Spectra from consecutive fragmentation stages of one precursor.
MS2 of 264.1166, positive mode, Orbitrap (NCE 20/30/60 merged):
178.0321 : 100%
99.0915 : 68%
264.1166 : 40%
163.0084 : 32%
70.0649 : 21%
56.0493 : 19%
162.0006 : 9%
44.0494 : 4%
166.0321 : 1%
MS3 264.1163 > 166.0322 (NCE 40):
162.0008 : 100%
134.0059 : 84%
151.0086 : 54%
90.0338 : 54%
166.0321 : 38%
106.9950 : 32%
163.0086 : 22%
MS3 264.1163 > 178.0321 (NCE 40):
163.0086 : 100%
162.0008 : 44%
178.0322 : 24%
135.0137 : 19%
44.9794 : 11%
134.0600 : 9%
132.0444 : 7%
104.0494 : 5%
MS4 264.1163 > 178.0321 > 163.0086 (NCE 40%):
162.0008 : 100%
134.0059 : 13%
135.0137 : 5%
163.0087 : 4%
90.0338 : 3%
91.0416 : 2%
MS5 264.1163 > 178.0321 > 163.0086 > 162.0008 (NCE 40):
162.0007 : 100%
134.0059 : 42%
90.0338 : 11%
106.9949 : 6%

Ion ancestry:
C13H18N3OS+ -(C5H10N2)-> C8H8NOS+
C13H18N3OS+ -(C4H10N2)-> C9H8NOS+ -(CH3)-> C8H5NOS+ -(H)-> C8H4NOS+
Adduct	[M+H]+
Formula	C13H17N3OS
Smiles	c1(CN2CCNCC2)nc2ccc(OC)cc2s1
